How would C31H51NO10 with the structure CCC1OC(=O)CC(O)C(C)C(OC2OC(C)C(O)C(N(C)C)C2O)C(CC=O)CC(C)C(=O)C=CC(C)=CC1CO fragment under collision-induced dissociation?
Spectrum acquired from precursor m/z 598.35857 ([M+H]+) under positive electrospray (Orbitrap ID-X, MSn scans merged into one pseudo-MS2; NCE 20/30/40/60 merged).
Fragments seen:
peak_mz:73.05205 | RelativeIntensity:13
peak_mz:87.04391 | RelativeIntensity:10
peak_mz:88.07551 | RelativeIntensity:31
peak_mz:98.09631 | RelativeIntensity:18
peak_mz:132.10166 | RelativeIntensity:12
peak_mz:156.10171 | RelativeIntensity:11
peak_mz:174.11241 | RelativeIntensity:100
peak_mz:598.35797 | RelativeIntensity:15
